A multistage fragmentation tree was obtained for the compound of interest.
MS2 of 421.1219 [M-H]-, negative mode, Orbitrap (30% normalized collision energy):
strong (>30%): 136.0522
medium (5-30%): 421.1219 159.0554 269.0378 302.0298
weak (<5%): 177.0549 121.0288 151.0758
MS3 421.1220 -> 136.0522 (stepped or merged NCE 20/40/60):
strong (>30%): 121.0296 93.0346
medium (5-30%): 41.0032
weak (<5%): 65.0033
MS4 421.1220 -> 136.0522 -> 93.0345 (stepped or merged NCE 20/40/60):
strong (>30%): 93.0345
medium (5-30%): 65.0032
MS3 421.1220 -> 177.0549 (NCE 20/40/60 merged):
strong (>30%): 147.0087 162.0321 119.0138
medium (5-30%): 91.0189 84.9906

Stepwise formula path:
C23H21N2O4S- -(C15H13N2O2S)-> C8H8O2- -(C2H3O)-> C6H5O-
C23H21N2O4S- -(C13H12N2OS)-> C10H9O3-
Question: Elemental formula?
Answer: C23H22N2O4S
Question: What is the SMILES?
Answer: COc1ccc(CC(=O)Nc2ccc3c(c2)N(C(=O)c2cccs2)CC3)cc1OC
